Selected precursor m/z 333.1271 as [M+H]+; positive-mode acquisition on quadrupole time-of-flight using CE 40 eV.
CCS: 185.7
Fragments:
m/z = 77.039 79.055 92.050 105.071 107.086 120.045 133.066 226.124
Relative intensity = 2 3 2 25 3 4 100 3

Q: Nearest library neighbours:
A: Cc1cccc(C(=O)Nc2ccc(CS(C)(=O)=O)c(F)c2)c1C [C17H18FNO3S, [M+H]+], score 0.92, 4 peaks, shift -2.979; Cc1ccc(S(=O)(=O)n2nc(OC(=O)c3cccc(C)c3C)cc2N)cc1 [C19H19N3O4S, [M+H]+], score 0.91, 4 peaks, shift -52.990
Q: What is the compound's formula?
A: C17H20N2O3S
Q: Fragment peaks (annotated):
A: 133.066 C9H9O+; 120.045 C7H6NO+; 105.071 C8H9+
Q: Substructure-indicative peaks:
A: 77.039 = phenyl
Q: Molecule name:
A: N-[4-(methanesulfonamidomethyl)phenyl]-3,5-dimethylbenzamide
Q: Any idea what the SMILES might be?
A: Cc1cc(C)cc(C(=O)Nc2ccc(CNS(C)(=O)=O)cc2)c1
